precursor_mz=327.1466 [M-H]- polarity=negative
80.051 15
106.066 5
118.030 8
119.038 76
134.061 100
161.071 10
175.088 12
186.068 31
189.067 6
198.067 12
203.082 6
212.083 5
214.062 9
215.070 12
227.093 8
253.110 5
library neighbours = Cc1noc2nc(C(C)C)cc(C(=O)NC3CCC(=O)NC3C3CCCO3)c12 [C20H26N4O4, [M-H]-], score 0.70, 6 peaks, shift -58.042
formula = C17H20N4O3
precursor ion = C17H19N4O3-
fragments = 198.067 C11H8N3O-; 186.068 C10H8N3O-; 80.051 C5H6N-
name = N-(5-ethyl-3-methyl-1,2-oxazol-4-yl)-3-methyl-6-(propan-2-yl)-[1,2]oxazolo[5,4-b]pyridine-4-carboxamide
smiles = CCc1onc(C)c1NC(=O)c1cc(C(C)C)nc2onc(C)c12
instrument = Bruker timsTOF Pro 2
collision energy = 40 eV
ccs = 182.2
